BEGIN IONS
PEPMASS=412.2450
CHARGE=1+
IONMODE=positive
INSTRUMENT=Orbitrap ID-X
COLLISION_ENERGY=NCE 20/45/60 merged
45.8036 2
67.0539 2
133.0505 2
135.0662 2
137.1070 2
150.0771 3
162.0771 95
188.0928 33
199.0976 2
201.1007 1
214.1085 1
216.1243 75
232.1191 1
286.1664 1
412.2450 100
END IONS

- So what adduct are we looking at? [M+H]+
- Candidate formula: C21H29N7O2
- Assign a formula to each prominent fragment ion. 216.1243 C11H14N5+, 188.0928 C9H10N5+, 162.0771 C7H8N5+
- Deduced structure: N1(c2ncnc3c2ncn3C)CCC(OCC#CCN2CCN(C(C)=O)CC2)CC1
